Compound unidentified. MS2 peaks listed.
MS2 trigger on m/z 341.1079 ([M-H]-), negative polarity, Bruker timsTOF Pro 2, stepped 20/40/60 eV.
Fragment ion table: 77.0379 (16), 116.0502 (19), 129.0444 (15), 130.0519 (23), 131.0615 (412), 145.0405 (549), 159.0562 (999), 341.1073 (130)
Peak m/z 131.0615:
C8H7N2-
Name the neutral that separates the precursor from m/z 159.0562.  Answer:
C8H10N2OS
Suggest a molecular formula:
C17H18N4O2S
Structure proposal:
CC(C)c1csc(CNC(=O)Cn2c(=O)cnc3ccccc32)n1
Identify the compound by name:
2-(2-oxo-1,2-dihydroquinoxalin-1-yl)-N-{[4-(propan-2-yl)-1,3-thiazol-2-yl]methyl}acetamide
